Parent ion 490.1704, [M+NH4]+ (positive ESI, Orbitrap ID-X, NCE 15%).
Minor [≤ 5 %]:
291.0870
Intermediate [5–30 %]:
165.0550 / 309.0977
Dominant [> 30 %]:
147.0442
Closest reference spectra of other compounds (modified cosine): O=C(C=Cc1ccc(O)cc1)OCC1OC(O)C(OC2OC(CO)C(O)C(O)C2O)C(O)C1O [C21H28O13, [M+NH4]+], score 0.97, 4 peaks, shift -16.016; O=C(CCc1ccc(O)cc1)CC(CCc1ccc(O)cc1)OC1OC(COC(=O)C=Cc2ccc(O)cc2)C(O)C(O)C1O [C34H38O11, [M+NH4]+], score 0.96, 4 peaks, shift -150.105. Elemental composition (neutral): C24H24O10. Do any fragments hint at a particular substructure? 147.0442 = coumaroyl acylium. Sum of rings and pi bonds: 13. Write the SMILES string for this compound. O=C(C=Cc1ccc(O)cc1)OCC1OC(OC(=Cc2ccccc2)C(=O)O)C(O)C(O)C1O.
